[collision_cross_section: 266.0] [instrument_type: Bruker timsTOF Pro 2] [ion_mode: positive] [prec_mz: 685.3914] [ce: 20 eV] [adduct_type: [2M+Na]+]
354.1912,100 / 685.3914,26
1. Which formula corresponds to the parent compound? C17H25N5O2
2. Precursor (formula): C34H50N10NaO4+
3. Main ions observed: 354.1912 C17H25N5NaO2+
